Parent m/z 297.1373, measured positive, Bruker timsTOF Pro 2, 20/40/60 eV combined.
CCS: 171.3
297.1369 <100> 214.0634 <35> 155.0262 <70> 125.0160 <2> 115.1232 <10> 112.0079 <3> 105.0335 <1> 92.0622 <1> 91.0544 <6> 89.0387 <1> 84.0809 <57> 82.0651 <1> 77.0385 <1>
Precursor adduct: [M+H]+. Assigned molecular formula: C15H21ClN2O2. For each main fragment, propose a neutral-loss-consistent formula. 214.0634 C10H13ClNO2+, 155.0262 C8H8ClO+, 84.0809 C5H10N+. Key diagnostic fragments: 91.0544 = benzyl/tropylium; 84.0809 = tetrahydropyridinium (piperidine type). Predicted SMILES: COc1ccc(CC(=O)N(C)C2CCNCC2)c(Cl)c1.
